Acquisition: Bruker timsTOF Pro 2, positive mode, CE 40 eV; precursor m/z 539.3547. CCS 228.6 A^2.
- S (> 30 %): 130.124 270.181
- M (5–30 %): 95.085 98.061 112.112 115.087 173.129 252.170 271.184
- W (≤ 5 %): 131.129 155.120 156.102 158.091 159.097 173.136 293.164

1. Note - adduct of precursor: [2M+H]+
2. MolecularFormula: C13H23N3O3
3. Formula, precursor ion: C26H47N6O6+
4. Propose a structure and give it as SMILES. CN1CC(NC(=O)NCC2CCC(C)(C)O2)CC1=O
